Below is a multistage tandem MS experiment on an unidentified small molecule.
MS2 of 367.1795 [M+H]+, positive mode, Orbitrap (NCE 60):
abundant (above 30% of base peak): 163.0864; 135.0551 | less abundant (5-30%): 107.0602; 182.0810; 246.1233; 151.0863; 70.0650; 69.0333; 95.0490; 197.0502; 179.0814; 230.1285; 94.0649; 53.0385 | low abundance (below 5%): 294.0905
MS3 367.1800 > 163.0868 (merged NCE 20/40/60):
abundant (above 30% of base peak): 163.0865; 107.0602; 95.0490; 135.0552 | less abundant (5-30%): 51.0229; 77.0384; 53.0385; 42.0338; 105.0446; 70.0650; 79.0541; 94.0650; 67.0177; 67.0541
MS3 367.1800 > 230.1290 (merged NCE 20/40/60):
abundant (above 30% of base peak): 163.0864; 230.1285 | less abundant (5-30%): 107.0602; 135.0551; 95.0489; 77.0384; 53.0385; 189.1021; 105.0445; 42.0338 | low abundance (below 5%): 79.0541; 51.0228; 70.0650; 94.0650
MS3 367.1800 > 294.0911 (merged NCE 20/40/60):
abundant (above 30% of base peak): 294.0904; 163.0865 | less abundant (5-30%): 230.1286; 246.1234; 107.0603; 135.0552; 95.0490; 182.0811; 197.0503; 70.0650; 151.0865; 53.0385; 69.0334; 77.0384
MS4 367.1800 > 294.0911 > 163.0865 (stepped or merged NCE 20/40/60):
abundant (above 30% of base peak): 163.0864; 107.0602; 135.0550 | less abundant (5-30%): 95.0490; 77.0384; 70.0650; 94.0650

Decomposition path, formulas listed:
C17H27N4O3S+ -(C4H11NO2S)-> C13H16N3O+
C17H27N4O3S+ -(C4H11N)-> C13H16N3O3S+
{"formula": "C17H26N4O3S", "smiles": "CCn1c(C)c(-c2nc(C3CC3)no2)c(S(=O)(=O)NCC(C)C)c1C", "name": "4-(3-CYCLOPROPYL-1,2,4-OXADIAZOL-5-YL)-1-ETHYL-2,5-DIMETHYL-N-(2-METHYLPROPYL)-1H-PYRROLE-3-SULFONAMIDE"}
